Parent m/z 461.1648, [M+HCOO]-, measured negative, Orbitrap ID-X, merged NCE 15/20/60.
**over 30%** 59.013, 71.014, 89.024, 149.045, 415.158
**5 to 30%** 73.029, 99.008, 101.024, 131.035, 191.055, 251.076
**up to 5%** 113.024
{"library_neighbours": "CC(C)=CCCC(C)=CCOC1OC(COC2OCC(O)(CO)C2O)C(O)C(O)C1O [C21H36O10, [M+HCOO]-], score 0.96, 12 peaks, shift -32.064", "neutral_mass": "416.1682", "formula": "C19H28O10", "precursor_ion": "C20H29O12-", "diagnostic_ions": "113.024 = hexuronic-acid or hexose ring fragment, 59.013 = acetate or sugar cross-ring ion", "rdbe": "6", "groups": "alcohol, glycoside, benzene ring", "smiles": "c1ccc(CCOC2OC(COC3OCC(O)(CO)C3O)C(O)C(O)C2O)cc1", "name": "Icariside D1"}
